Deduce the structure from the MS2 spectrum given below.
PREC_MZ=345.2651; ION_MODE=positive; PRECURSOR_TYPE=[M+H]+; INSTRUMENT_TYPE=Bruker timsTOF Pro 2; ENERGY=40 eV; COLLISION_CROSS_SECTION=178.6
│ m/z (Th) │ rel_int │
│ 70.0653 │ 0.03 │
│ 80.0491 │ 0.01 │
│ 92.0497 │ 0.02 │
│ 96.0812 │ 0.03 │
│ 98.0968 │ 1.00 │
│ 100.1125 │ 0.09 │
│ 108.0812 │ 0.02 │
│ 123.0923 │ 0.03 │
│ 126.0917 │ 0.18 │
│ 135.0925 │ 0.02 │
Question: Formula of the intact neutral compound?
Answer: C20H32N4O
Question: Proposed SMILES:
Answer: C1CC(N(C)Cc2ccccn2)CCCN1C(=O)CN(CC)C1CC1
